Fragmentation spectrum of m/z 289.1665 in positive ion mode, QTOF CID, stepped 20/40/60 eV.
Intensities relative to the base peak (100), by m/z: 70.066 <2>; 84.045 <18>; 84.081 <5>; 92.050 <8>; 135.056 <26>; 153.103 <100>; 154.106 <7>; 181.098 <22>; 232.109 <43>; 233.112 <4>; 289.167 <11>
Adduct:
[M+H]+
Elemental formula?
C15H20N4O2
SMILES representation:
Cc1cccc(NC(=O)C2CCCN2C(=O)N2CCC2)n1
